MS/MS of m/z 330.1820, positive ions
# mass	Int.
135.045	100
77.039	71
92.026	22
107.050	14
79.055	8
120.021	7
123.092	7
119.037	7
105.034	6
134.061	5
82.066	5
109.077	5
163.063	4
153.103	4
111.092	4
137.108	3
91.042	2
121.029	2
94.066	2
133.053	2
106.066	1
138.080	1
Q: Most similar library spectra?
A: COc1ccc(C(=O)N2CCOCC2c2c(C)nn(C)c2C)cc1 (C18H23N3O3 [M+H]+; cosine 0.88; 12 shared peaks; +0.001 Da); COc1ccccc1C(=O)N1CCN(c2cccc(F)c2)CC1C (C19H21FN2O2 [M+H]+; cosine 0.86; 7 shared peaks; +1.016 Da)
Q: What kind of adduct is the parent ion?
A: [M+H]+
Q: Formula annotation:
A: C18H23N3O3
Q: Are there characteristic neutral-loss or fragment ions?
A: 135.045 = methylenedioxybenzyl or methoxybenzoyl; 105.034 = benzoyl; 77.039 = phenyl
Q: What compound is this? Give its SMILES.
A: Cn1nc(C)c(C2COCCN2C(=O)c2ccccc2OC)c1C
Q: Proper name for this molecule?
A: 4-(2-methoxybenzoyl)-3-(1,3,5-trimethyl-1H-pyrazol-4-yl)morpholine
Q: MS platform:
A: Bruker timsTOF Pro 2
Q: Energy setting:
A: 60 eV
Q: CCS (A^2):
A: 178.8
